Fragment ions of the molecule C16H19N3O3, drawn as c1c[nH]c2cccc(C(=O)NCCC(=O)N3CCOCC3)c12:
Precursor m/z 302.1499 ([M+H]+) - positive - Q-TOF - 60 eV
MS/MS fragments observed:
{144.046, 21}
{116.050, 100}
{89.039, 15}
